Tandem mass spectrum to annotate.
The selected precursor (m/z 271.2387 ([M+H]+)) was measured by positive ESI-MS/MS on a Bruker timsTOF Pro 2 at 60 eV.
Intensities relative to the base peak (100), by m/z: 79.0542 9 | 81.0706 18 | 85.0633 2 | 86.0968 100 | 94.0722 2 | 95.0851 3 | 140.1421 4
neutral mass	270.2307
precursor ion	C15H31N2O2+
fragments	140.1421 C9H18N+, 86.0968 C5H12N+, 81.0706 C6H9+, 79.0542 C6H7+
formula	C15H30N2O2
rdbe	2
groups	amide, tertiary amine
smiles	CC(C)N(C)CC(=O)NCC1CCOC1C(C)(C)C
